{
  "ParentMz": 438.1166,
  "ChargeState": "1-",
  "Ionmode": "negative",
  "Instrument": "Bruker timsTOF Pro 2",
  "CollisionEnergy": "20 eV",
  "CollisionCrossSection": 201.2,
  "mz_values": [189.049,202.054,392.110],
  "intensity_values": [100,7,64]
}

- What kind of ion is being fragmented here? [M+HCOO]-
- Elemental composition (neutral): C18H23N3O3S2
- Structure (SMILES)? n1cccc(NC(=O)NC2CCC(S(C)(=O)=O)CC2)c1-c1csc(C)c1
- Give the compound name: 1-(4-methanesulfonylcyclohexyl)-3-[2-(5-methylthiophen-3-yl)pyridin-3-yl]urea
